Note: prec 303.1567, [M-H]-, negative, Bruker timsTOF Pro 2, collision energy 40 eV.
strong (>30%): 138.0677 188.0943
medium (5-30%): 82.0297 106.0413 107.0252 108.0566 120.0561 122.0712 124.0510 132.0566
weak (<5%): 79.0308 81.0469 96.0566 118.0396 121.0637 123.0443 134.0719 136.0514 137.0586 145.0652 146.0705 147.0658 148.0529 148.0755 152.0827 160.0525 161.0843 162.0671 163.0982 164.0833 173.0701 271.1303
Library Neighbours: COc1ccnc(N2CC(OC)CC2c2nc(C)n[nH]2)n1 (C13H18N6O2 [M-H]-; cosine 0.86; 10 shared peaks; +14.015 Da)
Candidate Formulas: C9H20F4N6O (+1.7 ppm), C14H20N6O2 (-2.6 ppm), C16H23F3O2 (-3.4 ppm); 21 CHNOPSFCl formulas within 10 ppm
Formula: C14H20N6O2
Fragments: 138.0677 C6H8N3O-; 132.0566 C7H6N3-; 124.0510 C5H6N3O-; 122.0712 C6H8N3-; 120.0561 C6H6N3-; 108.0566 C5H6N3-; 107.0252 C5H3N2O-; 106.0413 C5H4N3-
Smiles: COc1cc(C)nc(N2CC(OC)CC2c2nc(C)n[nH]2)n1
